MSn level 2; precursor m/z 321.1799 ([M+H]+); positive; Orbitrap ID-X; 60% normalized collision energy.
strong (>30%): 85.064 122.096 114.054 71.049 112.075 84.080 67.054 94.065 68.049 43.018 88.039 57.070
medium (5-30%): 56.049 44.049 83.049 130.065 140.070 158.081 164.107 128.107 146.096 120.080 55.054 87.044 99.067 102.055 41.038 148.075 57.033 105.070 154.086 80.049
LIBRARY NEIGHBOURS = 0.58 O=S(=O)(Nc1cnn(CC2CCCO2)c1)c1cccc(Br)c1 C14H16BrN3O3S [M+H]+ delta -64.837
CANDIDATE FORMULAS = C11H25N6O3P (+0.2 ppm), C12H25ClN6O2 (-0.4 ppm), C12H24F4N2O3 (+1.0 ppm), C8H23F3N8S (+2.4 ppm), C17H24N2O4 (-3.1 ppm); 12 CHNOPSFCl formulas within 5 ppm
FORMULA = C17H24N2O4
DIAGNOSTIC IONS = 57.070 = butyl cation
SMILES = CCc1ccccc1NC(=O)CC(NCC1CCCO1)C(=O)O
